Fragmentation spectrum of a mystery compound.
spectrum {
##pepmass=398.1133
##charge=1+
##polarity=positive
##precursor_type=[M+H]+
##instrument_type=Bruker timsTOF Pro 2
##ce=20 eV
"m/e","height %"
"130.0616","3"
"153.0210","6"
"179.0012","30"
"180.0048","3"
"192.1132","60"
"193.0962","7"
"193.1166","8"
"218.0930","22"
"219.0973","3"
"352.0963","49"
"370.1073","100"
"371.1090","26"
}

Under [M+H]+, neutral M equals 398.1133 - 1.0073 = 397.1060 Da.
Accurate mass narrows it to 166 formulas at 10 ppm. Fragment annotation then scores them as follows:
C13H13F2N9O4 +0.4 ppm, 92%
C15H19N5O6S +1.1 ppm, 92%
C18H16ClN7O2 +1.6 ppm, 89%
C18H16ClN7O2 and C13H13F2N9O4 explain the fragments about equally well. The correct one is C18H16ClN7O2 (+1.6 ppm, RDBE 14).
Interpreting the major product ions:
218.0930 C11H12N3O2+, loss of C7H5ClN4
192.1132 C10H14N3O+, loss of C8H3ClN4O
Answer: C18H16ClN7O2, Cc1c(NC(=O)c2ccc(-n3cnnn3)cc2Cl)cccc1N1CCNC1=O
